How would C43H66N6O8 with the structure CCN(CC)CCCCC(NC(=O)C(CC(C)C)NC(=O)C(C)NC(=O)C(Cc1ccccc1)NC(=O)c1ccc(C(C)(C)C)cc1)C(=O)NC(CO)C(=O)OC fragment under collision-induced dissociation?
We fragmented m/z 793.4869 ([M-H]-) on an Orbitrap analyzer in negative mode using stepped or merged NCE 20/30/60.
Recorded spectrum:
129.103 [63] [C6H13N2O-]
240.171 [39] [C12H22N3O2-]
252.171 [75] [C13H22N3O2-]
323.175 [100] [C20H23N2O2-]
330.181 [37] [C18H24N3O3-]
456.317 [33] [C22H42N5O5-]
507.297 [52] [C29H39N4O4-]
763.475 [77] [C42H63N6O7-]
